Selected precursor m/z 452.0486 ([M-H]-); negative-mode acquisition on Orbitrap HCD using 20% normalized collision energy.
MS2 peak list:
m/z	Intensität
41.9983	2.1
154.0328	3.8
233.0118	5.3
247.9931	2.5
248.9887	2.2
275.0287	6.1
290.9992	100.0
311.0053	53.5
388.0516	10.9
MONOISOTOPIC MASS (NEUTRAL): 453.0561. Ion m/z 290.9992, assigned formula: C13H8ClN2O2S-. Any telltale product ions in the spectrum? 41.9983 = cyanate. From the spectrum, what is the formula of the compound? C19H17ClFN3O5S. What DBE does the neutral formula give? 12. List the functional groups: carboxylic acid, amide, lactam, thioether, benzene ring, aryl fluoride, aryl chloride. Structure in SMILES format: Cc1onc(-c2c(F)cccc2Cl)c1C(=O)NC1C(=O)N2C1SC(C)(C)C2C(=O)O. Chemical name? Flucloxacillin.
